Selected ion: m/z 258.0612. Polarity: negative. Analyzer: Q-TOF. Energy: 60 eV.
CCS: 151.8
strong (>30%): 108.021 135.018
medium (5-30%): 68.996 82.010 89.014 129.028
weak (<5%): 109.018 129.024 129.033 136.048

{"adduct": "[M-H]-", "formula": "C9H8F3N5O", "smiles": "O=C(Cn1ccc(C(F)(F)F)n1)Nc1cn[nH]c1"}
